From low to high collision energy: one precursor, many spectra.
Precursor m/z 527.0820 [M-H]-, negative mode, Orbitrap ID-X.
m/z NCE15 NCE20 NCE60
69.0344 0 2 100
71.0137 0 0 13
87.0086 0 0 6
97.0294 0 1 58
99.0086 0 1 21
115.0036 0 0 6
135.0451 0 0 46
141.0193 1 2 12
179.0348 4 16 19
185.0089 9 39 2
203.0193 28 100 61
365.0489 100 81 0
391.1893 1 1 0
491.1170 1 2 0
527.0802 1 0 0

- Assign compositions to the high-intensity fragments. 365.0489 C16H13O10-; 203.0193 C7H7O7-; 185.0089 C7H5O6-; 179.0348 C9H7O4-; 141.0193 C6H5O4-; 135.0451 C8H7O2-; 99.0086 C4H3O3-; 97.0294 C5H5O2-
- Identify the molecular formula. C25H20O13
- Assigned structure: c1(O)ccc(C=CC(=O)OC2C(OC(=O)C=Cc3ccc(O)c(O)c3)C=C(C(=O)O)OC2C(=O)O)cc1O
- Compound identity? (2S,3R,4R)-3,4-bis[[(E)-3-(3,4-dihydroxyphenyl)prop-2-enoyl]oxy]-3,4-dihydro-2H-pyran-2,6-dicarboxylic acid
- Taxa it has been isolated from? Ipomoea batatas
